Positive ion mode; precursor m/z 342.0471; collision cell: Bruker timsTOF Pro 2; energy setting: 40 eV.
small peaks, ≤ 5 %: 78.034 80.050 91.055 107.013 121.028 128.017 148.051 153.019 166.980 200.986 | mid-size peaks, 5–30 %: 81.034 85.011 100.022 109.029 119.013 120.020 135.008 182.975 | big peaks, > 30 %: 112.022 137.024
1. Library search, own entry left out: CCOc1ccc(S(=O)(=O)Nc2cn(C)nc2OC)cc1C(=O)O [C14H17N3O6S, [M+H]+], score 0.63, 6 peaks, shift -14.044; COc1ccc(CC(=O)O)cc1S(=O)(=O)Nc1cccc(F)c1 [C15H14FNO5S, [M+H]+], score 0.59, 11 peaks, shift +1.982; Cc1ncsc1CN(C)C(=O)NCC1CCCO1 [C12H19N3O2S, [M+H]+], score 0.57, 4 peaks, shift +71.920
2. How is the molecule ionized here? [M+H]+
3. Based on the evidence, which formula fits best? C14H15NO5S2
4. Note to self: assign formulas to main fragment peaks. 182.975 C7H3O4S+, 137.024 C7H5O3+, 135.008 C7H3O3+, 112.022 C5H6NS+, 85.011 C4H5S+
5. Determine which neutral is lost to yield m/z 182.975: C7H13NOS
6. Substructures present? carboxylic acid; sulfonamide; benzene ring; thiophene
7. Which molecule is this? 2-ethoxy-5-[(4-methylthiophen-3-yl)sulfamoyl]benzoic acid
8. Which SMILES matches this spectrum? CCOc1ccc(S(=O)(=O)Nc2cscc2C)cc1C(=O)O
